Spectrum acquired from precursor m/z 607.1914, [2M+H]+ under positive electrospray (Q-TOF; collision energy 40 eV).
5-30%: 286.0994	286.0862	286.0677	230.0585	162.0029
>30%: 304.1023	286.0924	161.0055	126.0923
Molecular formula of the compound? C16H17NO3S. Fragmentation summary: 161.0055 C9H5OS+, 126.0923 C7H12NO+. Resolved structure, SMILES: CC(CN(C(=O)c1cc2ccccc2s1)C1CC1)C(=O)O. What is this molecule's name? 3-[1-(1-benzothiophen-2-yl)-N-cyclopropylformamido]-2-methylpropanoic acid.
